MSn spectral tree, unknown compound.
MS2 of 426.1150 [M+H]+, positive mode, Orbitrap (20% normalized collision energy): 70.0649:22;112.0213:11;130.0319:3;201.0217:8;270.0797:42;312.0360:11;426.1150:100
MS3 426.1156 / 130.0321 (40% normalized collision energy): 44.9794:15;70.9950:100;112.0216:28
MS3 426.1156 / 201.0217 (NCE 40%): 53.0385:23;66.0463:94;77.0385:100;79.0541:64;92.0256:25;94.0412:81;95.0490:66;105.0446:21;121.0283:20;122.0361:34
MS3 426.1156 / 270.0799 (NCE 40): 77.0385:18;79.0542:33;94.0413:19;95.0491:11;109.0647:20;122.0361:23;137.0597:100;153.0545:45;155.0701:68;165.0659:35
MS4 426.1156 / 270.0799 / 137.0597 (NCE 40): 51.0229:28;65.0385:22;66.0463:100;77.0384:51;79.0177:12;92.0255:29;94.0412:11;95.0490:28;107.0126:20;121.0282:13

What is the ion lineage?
C18H24N3O5S2+, minus C10H15N3OS gives C8H9O4S+
C18H24N3O5S2+, minus C6H8N2OS gives C12H16NO4S+, minus C4H7NO2S gives C8H9O2+
FORMULA: C18H23N3O5S2
SMILES: c1c(S(=O)(=O)N2CCCC2C(=O)NCc2csc(C)n2)ccc(OC)c1OC
NAME: 1-[(3,4-DIMETHOXYPHENYL)SULFONYL]-N-[(2-METHYL-1,3-THIAZOL-4-YL)METHYL]PROLINAMIDE
